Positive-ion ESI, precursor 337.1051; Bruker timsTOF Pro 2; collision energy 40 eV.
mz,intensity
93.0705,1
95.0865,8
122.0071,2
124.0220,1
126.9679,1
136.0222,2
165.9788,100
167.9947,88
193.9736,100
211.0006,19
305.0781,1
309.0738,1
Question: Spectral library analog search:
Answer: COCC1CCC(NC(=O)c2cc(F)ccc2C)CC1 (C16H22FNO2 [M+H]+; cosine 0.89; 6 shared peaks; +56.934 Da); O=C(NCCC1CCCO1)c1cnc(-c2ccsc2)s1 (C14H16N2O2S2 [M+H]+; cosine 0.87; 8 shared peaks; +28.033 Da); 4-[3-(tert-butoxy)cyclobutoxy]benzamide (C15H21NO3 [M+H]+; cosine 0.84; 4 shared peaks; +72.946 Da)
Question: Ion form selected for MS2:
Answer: [M+H]+
Question: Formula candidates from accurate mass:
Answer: C16H20N2O2S2 (+3.6 ppm), C10H14F2N6O5 (-4.6 ppm), C20H16O5 (-5.8 ppm); 92 CHNOPSFCl formulas within 10 ppm
Question: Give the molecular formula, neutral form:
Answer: C16H20N2O2S2
Question: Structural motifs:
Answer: amide; methoxy; thiophene; thiazole
Question: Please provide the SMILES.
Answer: COCCC1(CNC(=O)c2cnc(-c3ccsc3)s2)CCC1
